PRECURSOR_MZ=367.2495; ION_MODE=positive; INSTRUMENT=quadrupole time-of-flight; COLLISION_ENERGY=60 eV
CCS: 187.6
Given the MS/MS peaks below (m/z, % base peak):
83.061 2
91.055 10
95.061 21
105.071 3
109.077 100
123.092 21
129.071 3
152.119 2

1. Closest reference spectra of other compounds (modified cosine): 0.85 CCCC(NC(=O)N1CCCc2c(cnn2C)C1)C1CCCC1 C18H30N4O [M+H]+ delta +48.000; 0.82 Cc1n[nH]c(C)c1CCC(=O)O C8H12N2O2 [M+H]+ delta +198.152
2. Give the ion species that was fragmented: [M+H]+
3. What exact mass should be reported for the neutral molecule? 366.2420
4. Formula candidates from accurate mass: C22H30N4O (+0.7 ppm), C19H39FOS2 (-1.1 ppm), C12H28F2N10O (+1.8 ppm), C22H38S2 (+2.0 ppm), C20H40Cl2O (-9.3 ppm); 27 CHNOPSFCl formulas within 10 ppm
5. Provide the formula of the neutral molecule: C22H30N4O
6. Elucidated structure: Cn1ncc2c1CCCN(C(=O)NCC1CCCCC1c1ccccc1)C2
